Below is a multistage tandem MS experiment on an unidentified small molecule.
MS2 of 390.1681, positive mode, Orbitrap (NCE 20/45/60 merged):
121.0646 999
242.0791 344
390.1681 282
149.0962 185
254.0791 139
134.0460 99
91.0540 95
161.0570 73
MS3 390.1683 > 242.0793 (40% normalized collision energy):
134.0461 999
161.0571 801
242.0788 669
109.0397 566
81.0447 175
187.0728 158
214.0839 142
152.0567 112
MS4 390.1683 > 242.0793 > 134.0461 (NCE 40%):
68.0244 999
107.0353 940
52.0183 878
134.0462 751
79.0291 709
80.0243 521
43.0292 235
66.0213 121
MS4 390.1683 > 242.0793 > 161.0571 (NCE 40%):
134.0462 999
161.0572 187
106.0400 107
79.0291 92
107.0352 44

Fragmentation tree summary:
C20H20N7O2+ -(C10H12O)-> C10H8N7O+
How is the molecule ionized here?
[M+H]+
What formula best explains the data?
C20H19N7O2
2D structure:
COc1ccc(CCCn2ncc3c2nc(N)n2nc(-c4ccco4)nc32)cc1
